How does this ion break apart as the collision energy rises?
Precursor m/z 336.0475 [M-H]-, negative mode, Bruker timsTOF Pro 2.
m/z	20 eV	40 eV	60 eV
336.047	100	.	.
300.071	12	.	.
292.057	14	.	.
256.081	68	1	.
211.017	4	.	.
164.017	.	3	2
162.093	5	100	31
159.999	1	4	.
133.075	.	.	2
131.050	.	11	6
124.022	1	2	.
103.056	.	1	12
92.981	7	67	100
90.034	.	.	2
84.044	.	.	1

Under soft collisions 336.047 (C16H15ClNO3S-) leads; under hard collisions 92.981 (C5HS-) leads.
FRAGMENTS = 300.071 C16H14NO3S-, 292.057 C15H15ClNOS-, 256.081 C15H14NOS-, 162.093 C10H12NO-, 131.050 C9H7O-, 103.056 C8H7-, 92.981 C5HS-
FORMULA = C16H16ClNO3S
SMILES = CN(Cc1ccc(Cl)s1)C(=O)CCc1ccc(C(=O)O)cc1
